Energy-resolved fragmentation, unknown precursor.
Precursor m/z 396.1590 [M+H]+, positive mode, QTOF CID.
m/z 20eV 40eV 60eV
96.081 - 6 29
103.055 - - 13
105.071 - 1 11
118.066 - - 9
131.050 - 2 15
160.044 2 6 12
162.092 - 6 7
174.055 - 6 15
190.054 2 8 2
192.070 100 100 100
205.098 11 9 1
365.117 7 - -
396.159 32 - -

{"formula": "C18H25N3O5S", "smiles": "CNC(=O)c1cccc(CCNC(=O)N2CC3C(OC)CS(=O)(=O)C3C2)c1"}
